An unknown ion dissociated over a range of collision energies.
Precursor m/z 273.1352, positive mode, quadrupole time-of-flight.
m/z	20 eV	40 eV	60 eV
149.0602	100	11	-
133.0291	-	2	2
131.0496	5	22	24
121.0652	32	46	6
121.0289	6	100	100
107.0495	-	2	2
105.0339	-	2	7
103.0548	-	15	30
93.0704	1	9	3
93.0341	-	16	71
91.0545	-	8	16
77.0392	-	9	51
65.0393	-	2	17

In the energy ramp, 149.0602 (C9H9O2+) starts as the base peak and 121.0289 (C7H5O2+) ends as it.
adduct	[M+H]+
fragments	149.0602 C9H9O2+; 131.0496 C9H7O+; 121.0652 C8H9O+; 121.0289 C7H5O2+; 103.0548 C8H7+; 93.0341 C6H5O+; 91.0545 C7H7+; 77.0392 C6H5+
formula	C14H16N4O2
smiles	CCOc1ccccc1C(=O)N1CC(n2ccnn2)C1
